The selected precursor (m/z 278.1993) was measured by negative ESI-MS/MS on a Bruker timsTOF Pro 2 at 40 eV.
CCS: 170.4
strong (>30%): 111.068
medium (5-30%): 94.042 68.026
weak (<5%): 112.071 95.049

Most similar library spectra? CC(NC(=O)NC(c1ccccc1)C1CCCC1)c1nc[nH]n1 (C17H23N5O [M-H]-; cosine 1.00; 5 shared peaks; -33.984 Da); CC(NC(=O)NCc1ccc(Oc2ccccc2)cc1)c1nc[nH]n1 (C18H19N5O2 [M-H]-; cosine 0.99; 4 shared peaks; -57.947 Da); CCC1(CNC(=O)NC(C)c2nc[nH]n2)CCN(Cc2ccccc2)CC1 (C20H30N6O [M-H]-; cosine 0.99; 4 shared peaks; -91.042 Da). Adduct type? [M-H]-. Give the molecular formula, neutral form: C14H25N5O. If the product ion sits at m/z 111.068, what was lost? C10H17NO. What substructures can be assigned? urea. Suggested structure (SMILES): CC(CCC1CCCC1)NC(=O)NC(C)c1nc[nH]n1.
